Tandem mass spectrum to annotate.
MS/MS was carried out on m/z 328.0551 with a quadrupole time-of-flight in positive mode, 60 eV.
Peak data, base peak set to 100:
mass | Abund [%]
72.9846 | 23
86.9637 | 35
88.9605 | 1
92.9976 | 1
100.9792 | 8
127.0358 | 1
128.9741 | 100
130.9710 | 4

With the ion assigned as [M+H]+, the free molecule has mass 328.0551 - 1.0073 = 327.0478.
formula_candidates=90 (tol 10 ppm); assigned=C15H12ClF2NO3; error=+1.4 ppm; rdbe=9
Sub-formulas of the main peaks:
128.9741 C5H2ClO2+, loss of C10H11F2NO
100.9792 C4H2ClO+, loss of C11H11F2NO2
72.9846 C3H2Cl+, loss of C12H11F2NO3
Fragment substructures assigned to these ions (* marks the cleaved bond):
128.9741 *C(=O)c1ccoc1Cl
100.9792 *c1ccoc1Cl
Output: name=1-(2-chlorofuran-3-carbonyl)-5-(2,5-difluorophenyl)pyrrolidin-3-ol; formula=C15H12ClF2NO3; smiles=O=C(c1ccoc1Cl)N1CC(O)CC1c1cc(F)ccc1F
